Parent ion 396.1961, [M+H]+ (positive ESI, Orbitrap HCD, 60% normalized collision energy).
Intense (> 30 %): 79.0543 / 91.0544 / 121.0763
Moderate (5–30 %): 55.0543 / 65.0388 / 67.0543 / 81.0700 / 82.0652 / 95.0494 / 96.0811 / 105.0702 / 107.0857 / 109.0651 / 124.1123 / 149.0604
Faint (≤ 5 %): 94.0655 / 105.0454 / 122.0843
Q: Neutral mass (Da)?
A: 395.1879
Q: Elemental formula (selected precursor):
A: C19H30N3O4S+
Q: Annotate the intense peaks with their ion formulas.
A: 121.0763 C7H9N2+; 105.0702 C8H9+; 91.0544 C7H7+; 79.0543 C6H7+; 67.0543 C5H7+
Q: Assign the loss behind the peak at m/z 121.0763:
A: C12H21NO4S
Q: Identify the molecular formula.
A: C19H29N3O4S
Q: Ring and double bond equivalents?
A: 7
Q: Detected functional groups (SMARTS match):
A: methoxy; aniline nitrogen; sulfonamide; urea; benzene ring
Q: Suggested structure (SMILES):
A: CCS(=O)(=O)Nc1ccc(NC(=O)NC2C(C)C(OC)C23CCC3)cc1C
